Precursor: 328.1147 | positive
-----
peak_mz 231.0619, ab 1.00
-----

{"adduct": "[M+H-NH3]+", "neutral_mass": "344.1336", "formula": "C19H18F2N2O2", "fragments": "231.0619 C14H9F2O+", "smiles": "Cc1cc(F)ccc1-c1ccc(C(=O)N2CCCC2C(N)=O)cc1F", "instrument": "Bruker timsTOF Pro 2", "collision_energy": "20 eV", "ccs": "186.7"}
